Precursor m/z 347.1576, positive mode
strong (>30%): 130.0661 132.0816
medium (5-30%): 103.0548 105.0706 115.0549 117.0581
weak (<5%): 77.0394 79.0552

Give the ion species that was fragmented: [M+H]+. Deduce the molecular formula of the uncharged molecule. C19H20F2N2O2. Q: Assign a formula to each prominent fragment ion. 103.0548 C8H7+. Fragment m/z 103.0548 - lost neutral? C11H14F2N2O2. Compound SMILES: Cc1ccc(NC(=O)C2Cc3ccccc3CN2)cc1OCC(F)F. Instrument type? Bruker timsTOF Pro 2. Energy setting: 60 eV. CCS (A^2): 189.7.
